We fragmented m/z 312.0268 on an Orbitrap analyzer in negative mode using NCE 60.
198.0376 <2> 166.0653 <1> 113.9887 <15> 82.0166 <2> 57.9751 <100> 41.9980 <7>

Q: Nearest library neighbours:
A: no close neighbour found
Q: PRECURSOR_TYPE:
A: [M-H]-
Q: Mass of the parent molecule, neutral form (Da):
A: 313.0344
Q: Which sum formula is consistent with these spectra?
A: C15H11N3OS2
Q: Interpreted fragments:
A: 113.9887 C3H2N2OS-
Q: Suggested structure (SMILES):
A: S=c1[nH]nc(CN2c3ccccc3Sc3ccccc32)o1
